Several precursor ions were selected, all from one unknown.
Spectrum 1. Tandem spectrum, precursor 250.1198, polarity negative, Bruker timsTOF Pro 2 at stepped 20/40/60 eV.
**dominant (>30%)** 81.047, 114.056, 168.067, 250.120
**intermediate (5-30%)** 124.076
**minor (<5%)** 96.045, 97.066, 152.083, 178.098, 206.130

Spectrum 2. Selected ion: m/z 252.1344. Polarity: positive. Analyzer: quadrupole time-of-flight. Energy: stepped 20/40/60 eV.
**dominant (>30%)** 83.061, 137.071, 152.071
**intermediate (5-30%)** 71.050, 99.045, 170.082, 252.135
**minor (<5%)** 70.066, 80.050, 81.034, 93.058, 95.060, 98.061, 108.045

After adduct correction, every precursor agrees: 251.1271 from 250.1198 as [M-H]-; 251.1271 from 252.1344 as [M+H]+.
1. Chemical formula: C12H17N3O3
2. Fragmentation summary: from the [M-H]- precursor, 206.130 C11H16N3O-; 168.067 C8H10NO3-; 124.076 C7H10NO-; 114.056 C5H8NO2-; 81.047 C4H5N2-
3. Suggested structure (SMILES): Cc1cnn(CCC(=O)NC2CC(C(=O)O)C2)c1
